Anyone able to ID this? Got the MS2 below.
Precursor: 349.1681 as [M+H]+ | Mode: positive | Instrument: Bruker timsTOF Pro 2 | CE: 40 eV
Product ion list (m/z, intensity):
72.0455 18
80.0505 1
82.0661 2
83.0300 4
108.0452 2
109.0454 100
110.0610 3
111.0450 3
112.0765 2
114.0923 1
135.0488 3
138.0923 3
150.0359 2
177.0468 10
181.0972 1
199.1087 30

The [M+H]+ assignment implies a neutral mass of 349.1681 - 1.0073 = 348.1608 Da.
Formula: C17H21FN4O3, +3.0 ppm, RDBE 9 (one of 57 candidates at 10 ppm).
MS2 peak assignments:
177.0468 C9H6FN2O+, loss of C8H16N2O2
109.0454 C7H6F+, loss of C10H16N4O3; fluorobenzyl
72.0455 C3H6NO+, loss of C14H16FN3O2
These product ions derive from n1oc(N2CC(O)C(CC(=O)N(C)C)C2)nc1Cc1ccc(F)cc1, molecular formula C17H21FN4O3.
